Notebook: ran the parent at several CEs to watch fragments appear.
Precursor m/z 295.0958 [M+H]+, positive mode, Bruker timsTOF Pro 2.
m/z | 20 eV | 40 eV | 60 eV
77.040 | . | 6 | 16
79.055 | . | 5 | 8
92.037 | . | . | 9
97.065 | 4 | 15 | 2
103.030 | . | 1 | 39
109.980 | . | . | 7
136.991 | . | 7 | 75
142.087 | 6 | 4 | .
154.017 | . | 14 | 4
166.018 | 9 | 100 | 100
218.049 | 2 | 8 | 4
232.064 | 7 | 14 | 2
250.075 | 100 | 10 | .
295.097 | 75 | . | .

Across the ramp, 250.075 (C12H13ClN3O+) is the base peak at the low end and 166.018 (C7H5ClN3+) at the high end.
Fragments: 250.075 C12H13ClN3O+; 232.064 C12H11ClN3+; 166.018 C7H5ClN3+; 154.017 C6H5ClN3+; 136.991 C6H2ClN2+; 103.030 C6H3N2+; 97.065 C6H9O+
Formula: C13H15ClN4O2
Smiles: N#Cc1cnc(N2CCC(C(O)C(N)=O)CC2)c(Cl)c1
